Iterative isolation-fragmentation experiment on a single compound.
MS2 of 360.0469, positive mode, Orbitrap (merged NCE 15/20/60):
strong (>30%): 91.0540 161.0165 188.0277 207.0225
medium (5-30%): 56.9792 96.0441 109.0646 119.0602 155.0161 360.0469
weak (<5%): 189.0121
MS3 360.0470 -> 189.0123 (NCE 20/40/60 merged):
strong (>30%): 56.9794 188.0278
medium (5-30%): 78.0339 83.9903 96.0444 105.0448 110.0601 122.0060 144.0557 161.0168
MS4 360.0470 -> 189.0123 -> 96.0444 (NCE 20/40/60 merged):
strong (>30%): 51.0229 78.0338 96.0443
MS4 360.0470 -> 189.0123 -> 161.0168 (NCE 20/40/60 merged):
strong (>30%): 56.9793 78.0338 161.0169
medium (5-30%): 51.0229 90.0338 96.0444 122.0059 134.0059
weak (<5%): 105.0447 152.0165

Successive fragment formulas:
C16H14N3O3S2+ -(C7H9NO2S)-> C9H5N2OS+ -(CO)-> C8H5N2S+
ADDUCT	[M+H]+
FORMULA	C16H13N3O3S2
SMILES	Cc1ccc(S(=O)(=O)NC(=O)c2csc(-c3ccccn3)n2)cc1
